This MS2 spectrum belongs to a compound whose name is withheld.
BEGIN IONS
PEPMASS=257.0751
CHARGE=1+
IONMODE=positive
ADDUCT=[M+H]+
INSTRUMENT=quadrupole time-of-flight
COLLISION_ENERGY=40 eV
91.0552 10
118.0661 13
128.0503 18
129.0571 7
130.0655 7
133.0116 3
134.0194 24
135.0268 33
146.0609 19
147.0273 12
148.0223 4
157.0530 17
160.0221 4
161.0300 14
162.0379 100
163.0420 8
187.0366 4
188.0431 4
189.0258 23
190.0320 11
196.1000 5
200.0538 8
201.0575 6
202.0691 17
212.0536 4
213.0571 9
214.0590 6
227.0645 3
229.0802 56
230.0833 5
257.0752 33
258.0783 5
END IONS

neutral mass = 256.0670
neutral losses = CO (carbon monoxide) to 229.0802
formula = C14H12N2OS
groups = lactam, benzene ring, thiazole
smiles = O=C1Cc2cc(-c3csc(C4CC4)n3)ccc2N1
name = 5-(2-cyclopropyl-1,3-thiazol-4-yl)-2,3-dihydro-1H-indol-2-one
